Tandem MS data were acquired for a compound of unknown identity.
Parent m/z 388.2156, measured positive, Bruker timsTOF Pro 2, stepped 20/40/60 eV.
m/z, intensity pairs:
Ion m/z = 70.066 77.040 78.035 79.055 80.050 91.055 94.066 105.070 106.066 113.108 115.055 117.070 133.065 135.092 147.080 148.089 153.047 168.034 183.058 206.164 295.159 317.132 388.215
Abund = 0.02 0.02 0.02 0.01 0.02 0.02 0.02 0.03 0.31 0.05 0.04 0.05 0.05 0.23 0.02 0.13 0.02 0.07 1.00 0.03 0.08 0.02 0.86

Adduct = [M+H]+
Precursor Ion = C22H31ClN3O+
Fragments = 295.159 C16H24ClN2O+, 183.058 C10H12ClO+, 135.092 C8H11N2+, 117.070 C9H9+, 106.066 C7H8N+
Formula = C22H30ClN3O
Smiles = COc1c(C)cc(C(C)NC2CCN(CCc3ccncc3)CC2)cc1Cl
